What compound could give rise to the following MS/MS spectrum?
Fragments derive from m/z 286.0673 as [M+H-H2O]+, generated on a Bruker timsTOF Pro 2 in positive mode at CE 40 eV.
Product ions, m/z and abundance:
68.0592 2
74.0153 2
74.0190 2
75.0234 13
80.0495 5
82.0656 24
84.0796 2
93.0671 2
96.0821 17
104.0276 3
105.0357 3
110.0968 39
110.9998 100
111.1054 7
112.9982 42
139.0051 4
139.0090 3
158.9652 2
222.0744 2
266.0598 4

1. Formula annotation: C13H18ClNO3S
2. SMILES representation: CC(O)C1CCCCN1S(=O)(=O)c1cccc(Cl)c1
